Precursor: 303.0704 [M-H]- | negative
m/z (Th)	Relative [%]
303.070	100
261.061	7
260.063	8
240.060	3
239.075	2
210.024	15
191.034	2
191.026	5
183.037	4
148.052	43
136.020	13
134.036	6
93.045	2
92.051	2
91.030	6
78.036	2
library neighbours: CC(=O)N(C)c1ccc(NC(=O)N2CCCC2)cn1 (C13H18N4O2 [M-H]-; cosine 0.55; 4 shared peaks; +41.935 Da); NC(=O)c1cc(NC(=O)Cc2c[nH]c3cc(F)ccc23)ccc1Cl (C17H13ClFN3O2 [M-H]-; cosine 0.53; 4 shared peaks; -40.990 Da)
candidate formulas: C14H10F2N4O2 (+1.6 ppm), C11H17ClN4O2S (+5.3 ppm), C16H17ClN2S (-8.0 ppm), C8H15ClF2N4O4 (+8.8 ppm); 61 CHNOPSFCl formulas within 10 ppm
formula: C14H10F2N4O2
fragments: 148.052 C7H6N3O-, 134.036 C6H4N3O-
rdbe: 11
smiles: O=C(Cn1nc2ccccn2c1=O)Nc1cc(F)ccc1F
instrument: Bruker timsTOF Pro 2
collision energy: 20 eV
ccs: 166.7
